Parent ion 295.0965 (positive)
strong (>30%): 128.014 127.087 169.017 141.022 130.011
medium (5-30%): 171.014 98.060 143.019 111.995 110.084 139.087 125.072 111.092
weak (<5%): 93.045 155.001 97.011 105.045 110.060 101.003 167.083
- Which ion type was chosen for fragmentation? [M+H]+
- Monoisotopic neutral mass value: 294.0884
- Identify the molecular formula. C13H15ClN4O2
- What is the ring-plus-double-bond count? 8
- Structure, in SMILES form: Cc1nn(C)c(C)c1OCC(=O)Nc1ncccc1Cl
- MS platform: Bruker timsTOF Pro 2
- Which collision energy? 40 eV
- CCS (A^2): 168.6
